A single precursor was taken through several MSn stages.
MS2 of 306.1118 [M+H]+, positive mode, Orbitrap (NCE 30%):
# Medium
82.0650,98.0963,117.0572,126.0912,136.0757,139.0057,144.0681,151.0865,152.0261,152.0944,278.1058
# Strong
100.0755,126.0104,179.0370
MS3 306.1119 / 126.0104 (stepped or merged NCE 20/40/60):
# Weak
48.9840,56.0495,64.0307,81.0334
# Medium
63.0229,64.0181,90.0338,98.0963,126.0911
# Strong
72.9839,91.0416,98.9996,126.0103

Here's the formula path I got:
C14H17ClN5O+, minus C8H12N4O gives C6H5ClN+
Molecular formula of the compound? C14H16ClN5O. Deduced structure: O=C1CCCCN1Cc1cn(Cc2cncc(Cl)c2)nn1.
